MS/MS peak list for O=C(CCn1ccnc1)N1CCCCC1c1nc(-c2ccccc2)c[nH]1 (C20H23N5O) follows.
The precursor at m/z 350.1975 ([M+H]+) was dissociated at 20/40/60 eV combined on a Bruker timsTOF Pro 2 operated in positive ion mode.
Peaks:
84.0810 13 C5H10N+
91.0545 7
118.0656 17 C8H8N+
138.0916 6 C8H12NO+
145.0764 25 C9H9N2+
157.0763 15 C10H9N2+
159.0918 21 C10H11N2+
171.0556 6 C10H7N2O+
183.0919 23 C12H11N2+
195.0920 8 C13H11N2+
199.0865 9
209.1070 5 C14H13N2+
211.1234 85 C14H15N2+
228.1495 7 C14H18N3+
282.1607 79 C17H20N3O+
350.1983 100 C20H24N5O+
Collision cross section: 178.4
